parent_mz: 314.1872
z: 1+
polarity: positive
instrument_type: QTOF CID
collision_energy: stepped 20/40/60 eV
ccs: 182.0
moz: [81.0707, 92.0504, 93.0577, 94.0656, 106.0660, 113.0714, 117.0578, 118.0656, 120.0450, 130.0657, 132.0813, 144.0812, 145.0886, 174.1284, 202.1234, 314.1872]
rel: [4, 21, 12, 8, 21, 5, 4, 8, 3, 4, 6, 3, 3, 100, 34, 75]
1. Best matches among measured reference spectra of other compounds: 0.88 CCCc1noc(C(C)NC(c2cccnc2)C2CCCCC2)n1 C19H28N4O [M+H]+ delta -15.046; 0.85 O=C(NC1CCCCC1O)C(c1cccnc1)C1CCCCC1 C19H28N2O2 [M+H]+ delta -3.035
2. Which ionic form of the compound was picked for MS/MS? [M+H]+
3. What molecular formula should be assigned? C18H23N3O2
4. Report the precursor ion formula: C18H24N3O2+
5. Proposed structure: c1ncccc1C(C(=O)NCc1cc(C)on1)C1CCCCC1
6. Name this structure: 2-cyclohexyl-N-[(5-methyl-1,2-oxazol-3-yl)methyl]-2-(pyridin-3-yl)acetamide
